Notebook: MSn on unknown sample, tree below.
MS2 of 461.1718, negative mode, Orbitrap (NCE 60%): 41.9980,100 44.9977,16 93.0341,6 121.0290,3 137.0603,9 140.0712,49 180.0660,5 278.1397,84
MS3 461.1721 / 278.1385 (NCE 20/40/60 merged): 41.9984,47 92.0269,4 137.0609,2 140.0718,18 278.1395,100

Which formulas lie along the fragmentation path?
C23H26FN2O7-, minus C8H6FNO3 gives C15H20NO4-
- Which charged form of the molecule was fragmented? [M+HCOO]-
- What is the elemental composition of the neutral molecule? C22H25FN2O5
- Structure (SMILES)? COc1ccc(C(=O)NC2CCCC(OC(=O)Nc3ccc(F)cc3)C2)c(OC)c1
